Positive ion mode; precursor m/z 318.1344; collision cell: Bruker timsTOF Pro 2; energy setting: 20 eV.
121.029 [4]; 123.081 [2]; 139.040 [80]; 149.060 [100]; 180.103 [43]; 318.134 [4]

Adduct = [M+H]+
Candidate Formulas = C17H19NO5 (+2.5 ppm), C12H20ClF4N3 (-3.4 ppm), C8H18F3N7OS (+8.1 ppm); 41 CHNOPSFCl formulas within 10 ppm
Formula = C17H19NO5
Precursor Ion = C17H20NO5+
Smiles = COc1ccc(C(=O)N(C)Cc2cc(C(=O)O)c(C)o2)c(C)c1
